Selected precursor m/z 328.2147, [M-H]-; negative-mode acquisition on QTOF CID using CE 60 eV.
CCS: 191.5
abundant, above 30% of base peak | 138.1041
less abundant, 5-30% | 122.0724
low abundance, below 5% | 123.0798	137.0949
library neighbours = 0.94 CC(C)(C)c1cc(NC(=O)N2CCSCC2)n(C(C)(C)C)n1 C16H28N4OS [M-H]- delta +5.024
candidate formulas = C18H27N5O (+1.3 ppm), C15H28FN5O2 (-2.2 ppm), C13H27F4N5 (+5.2 ppm), C15H31N5OS (-9.0 ppm); 11 CHNOPSFCl formulas within 10 ppm
formula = C18H27N5O
fragments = 138.1041 C7H12N3-; 122.0724 C6H8N3-
groups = urea, pyridine, pyrazole
smiles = CC(C)(C)c1cc(NC(=O)NCc2cccnc2)n(C(C)(C)C)n1
name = 3-(1,3-di-tert-butyl-1H-pyrazol-5-yl)-1-[(pyridin-3-yl)methyl]urea
